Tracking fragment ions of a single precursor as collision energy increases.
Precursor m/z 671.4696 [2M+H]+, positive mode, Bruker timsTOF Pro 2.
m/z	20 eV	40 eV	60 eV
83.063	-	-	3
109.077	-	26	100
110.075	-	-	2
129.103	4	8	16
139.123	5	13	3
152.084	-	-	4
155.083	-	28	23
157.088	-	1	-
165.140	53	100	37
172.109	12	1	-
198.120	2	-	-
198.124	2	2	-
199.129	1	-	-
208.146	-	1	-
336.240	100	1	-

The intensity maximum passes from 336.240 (C17H30N5O2+) at low energy to 109.077 (C6H9N2+) at high energy.
1. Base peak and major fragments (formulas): 336.240 C17H30N5O2+, 172.109 C7H14N3O2+, 165.140 C10H17N2+, 155.083 C7H11N2O2+, 139.123 C8H15N2+, 129.103 C6H13N2O+, 109.077 C6H9N2+
2. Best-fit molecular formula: C17H29N5O2
3. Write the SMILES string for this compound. Cc1nn(C(C)(C)C)cc1C(C)NC(=O)NCC(=O)N1CCCC1
4. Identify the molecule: 1-[1-(1-tert-butyl-3-methyl-1H-pyrazol-4-yl)ethyl]-3-[2-oxo-2-(pyrrolidin-1-yl)ethyl]urea
